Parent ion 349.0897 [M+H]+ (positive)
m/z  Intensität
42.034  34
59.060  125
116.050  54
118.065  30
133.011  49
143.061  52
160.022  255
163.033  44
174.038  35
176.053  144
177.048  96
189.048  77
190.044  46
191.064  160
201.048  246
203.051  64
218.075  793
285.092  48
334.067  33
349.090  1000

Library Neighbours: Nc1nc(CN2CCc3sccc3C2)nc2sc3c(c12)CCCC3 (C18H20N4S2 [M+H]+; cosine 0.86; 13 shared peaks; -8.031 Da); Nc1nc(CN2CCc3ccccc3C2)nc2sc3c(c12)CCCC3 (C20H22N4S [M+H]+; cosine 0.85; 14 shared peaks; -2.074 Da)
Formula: C14H16N6OS2
Smiles: C[S+]([O-])c1nncn1Cc1nc(N)c2c3c(sc2n1)CCCC3
Instrument: Orbitrap ID-X
Collision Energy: stepped or merged NCE 15/20/60
